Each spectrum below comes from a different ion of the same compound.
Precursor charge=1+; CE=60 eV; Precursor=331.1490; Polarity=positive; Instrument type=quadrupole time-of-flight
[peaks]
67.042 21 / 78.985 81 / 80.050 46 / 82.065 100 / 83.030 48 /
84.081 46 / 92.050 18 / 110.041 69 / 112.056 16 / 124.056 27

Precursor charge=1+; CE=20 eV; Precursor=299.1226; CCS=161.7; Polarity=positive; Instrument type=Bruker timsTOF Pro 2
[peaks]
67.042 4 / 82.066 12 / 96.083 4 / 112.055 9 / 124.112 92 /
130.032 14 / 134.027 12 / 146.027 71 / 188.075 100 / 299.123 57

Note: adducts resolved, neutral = 330.1417 from 331.1490 as [M+H]+; 330.1415 from 299.1226 as [M+H-CH3OH]+.
formula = C15H23FN2O3S
fragments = from the [M+H-CH3OH]+ precursor, 188.075 C8H14NO2S+, 146.027 C5H8NO2S+, 134.027 C4H8NO2S+, 130.032 C5H8NOS+, 82.066 C5H8N+
smiles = COC(C)CS(=O)(=O)N1CCC(Nc2ccccc2F)CC1
